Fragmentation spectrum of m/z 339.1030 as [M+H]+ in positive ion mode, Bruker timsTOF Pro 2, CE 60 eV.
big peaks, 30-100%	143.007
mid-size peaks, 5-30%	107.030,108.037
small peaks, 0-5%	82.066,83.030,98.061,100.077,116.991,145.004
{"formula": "C15H16ClFN4O2", "smiles": "O=C(Cc1c(F)cccc1Cl)N1CCOC(Cn2ccnn2)C1", "name": "2-(2-chloro-6-fluorophenyl)-1-{2-[(1H-1,2,3-triazol-1-yl)methyl]morpholin-4-yl}ethan-1-one"}
